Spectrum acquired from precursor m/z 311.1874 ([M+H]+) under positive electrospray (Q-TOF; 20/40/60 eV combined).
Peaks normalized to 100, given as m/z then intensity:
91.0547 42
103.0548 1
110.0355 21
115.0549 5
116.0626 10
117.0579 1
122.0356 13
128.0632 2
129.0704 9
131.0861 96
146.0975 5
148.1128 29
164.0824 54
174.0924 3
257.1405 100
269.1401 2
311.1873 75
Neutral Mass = 310.1794
Precursor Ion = C18H23N4O+
Fragments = 257.1405 C14H17N4O+, 164.0824 C8H10N3O+, 148.1128 C10H14N+, 131.0861 C10H11+, 91.0547 C7H7+
Diagnostic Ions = 91.0547 = benzyl/tropylium
Formula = C18H22N4O
Rdbe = 10
Groups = urea; benzene ring; pyrazole
Smiles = CCC1c2ccccc2CN1C(=O)Nc1cnn(CC2CC2)c1
